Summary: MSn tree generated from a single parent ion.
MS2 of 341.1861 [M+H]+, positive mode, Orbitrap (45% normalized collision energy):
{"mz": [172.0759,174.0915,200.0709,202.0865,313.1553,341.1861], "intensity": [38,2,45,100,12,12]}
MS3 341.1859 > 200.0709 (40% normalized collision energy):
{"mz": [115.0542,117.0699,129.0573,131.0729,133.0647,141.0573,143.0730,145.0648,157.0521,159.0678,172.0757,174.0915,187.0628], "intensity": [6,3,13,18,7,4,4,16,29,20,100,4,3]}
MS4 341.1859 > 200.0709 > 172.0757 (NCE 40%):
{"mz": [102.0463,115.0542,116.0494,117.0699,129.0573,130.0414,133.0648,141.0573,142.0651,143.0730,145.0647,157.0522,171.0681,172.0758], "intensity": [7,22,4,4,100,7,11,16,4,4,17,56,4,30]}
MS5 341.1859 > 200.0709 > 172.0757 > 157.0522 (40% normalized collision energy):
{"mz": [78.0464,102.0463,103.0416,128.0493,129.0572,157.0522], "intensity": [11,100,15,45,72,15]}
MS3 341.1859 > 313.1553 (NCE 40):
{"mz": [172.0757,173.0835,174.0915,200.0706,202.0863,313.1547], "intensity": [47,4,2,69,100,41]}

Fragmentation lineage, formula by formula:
C20H25N2O3+ -(C8H15NO)-> C12H10NO2+ -(CO)-> C11H10NO+ -(CH3)-> C10H7NO+
C20H25N2O3+ -(C2H4)-> C18H21N2O3+
Q: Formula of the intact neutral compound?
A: C20H24N2O3
Q: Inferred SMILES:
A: COc1ccc2nc(C)c(C(=O)N3CCOCC4(CCC4)C3)cc2c1
